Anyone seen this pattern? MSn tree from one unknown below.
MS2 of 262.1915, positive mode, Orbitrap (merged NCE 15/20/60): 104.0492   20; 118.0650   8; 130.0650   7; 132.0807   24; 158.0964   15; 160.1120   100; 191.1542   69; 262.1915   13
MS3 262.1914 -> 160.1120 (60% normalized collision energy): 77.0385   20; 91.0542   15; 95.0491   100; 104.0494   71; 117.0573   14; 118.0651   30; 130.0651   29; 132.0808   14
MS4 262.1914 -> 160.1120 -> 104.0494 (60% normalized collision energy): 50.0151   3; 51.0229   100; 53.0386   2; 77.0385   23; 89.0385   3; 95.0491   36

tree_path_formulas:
C15H24N3O+ -(C4H10N2O)-> C11H14N+ -(C4H8)-> C7H6N+
PRECURSOR_TYPE:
[M+H]+
Q: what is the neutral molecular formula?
C15H23N3O
Annotation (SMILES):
CCNC(=O)N(C)C1CCCN(c2ccccc2)C1
